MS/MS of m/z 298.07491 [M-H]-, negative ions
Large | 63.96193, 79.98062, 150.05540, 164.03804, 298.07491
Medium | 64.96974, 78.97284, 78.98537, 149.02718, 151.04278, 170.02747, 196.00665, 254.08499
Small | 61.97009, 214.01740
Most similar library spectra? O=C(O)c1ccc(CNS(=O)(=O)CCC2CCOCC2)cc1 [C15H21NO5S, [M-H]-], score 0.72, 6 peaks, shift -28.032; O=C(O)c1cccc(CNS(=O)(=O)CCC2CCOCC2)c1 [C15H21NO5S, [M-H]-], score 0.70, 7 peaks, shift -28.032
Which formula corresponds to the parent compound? C13H17NO5S
Output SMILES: O=C(O)c1cccc(CNS(=O)(=O)CC2CCCO2)c1
Which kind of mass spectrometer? Orbitrap ID-X
Collision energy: NCE 20/30/60 merged
